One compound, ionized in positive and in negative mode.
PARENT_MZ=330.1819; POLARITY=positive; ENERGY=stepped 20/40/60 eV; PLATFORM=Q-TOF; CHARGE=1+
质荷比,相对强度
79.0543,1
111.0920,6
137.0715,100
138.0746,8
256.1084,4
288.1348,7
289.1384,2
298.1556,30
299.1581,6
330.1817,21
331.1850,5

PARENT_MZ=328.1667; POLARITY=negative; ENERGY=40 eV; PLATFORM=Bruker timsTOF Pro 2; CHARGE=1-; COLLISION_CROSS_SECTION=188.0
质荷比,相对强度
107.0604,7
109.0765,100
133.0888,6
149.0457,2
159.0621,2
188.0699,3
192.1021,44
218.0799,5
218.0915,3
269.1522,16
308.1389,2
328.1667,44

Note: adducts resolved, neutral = 329.1746 from 330.1819 as [M+H]+, 329.1740 from 328.1667 as [M-H]-.
Q: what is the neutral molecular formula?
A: C18H23N3O3
Q: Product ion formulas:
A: from the [M+H]+ precursor, 298.1556 C17H20N3O2+, 288.1348 C15H18N3O3+, 256.1084 C14H14N3O2+, 137.0715 C7H9N2O+, 111.0920 C6H11N2+
Q: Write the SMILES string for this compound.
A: COC(=O)c1ccc(C(C)C)c(NC(=O)c2c(C)nn(C)c2C)c1
